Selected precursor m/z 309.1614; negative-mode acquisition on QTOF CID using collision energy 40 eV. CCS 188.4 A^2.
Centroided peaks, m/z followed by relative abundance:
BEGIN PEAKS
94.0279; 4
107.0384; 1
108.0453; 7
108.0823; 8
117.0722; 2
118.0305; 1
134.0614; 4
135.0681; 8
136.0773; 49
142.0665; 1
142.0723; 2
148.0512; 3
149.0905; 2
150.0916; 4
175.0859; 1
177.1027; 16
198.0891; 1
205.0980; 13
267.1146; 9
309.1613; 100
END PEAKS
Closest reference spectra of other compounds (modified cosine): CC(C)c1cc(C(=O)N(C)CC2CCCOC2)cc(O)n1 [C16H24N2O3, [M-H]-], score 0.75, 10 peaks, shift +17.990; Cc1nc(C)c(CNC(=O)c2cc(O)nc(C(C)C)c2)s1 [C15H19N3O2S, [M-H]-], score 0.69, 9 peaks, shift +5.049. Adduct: [M-H]-. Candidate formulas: C19H22N2O2 (+1.8 ppm), C12H19FN8O (+6.7 ppm), C12H27N2O5P (+9.4 ppm); 26 CHNOPSFCl formulas within 10 ppm. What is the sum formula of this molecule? C19H22N2O2. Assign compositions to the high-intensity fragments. 205.0980 C11H13N2O2-; 177.1027 C10H13N2O-; 136.0773 C8H10NO-. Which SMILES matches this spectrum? CC(C)c1cc(C(=O)N2CCC(c3ccccc3)C2)cc(O)n1.
